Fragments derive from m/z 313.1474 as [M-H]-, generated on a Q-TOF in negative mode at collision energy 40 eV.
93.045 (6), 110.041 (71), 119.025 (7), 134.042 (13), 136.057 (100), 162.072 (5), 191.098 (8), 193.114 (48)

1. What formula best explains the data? C17H19FN4O
2. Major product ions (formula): 193.114 C11H14FN2-, 191.098 C11H12FN2-, 162.072 C10H9FN-, 136.057 C8H7FN-, 134.042 C8H5FN-, 119.025 C6H3N2O-, 110.041 C6H5FN-, 93.045 C5H5N2-
3. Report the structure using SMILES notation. O=C(Nc1ccncc1)N1CCC(Nc2ccc(F)cc2)CC1
4. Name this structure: 4-[(4-fluorophenyl)amino]-N-(pyridin-4-yl)piperidine-1-carboxamide
